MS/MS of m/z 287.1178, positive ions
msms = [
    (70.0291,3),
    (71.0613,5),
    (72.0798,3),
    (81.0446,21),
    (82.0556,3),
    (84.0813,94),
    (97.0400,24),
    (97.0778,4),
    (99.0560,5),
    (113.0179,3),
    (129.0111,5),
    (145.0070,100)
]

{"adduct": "[M+H]+", "candidate_formulas": "C11H18N4O3S (+2.0 ppm), C9H20F2N4S2 (+2.7 ppm), C7H17F2N6O2P (-4.7 ppm), C10H22O7S (+6.6 ppm), C11H15FN4O4 (+9.8 ppm); 32 CHNOPSFCl formulas within 10 ppm", "formula": "C11H18N4O3S", "diagnostic_ions": "72.0798 = valine immonium", "smiles": "C1(C(C)C)C(=O)NCCN1S(=O)(=O)c1cnn(C)c1", "instrument": "Bruker timsTOF Pro 2", "collision_energy": "60 eV", "ccs": "183.2"}
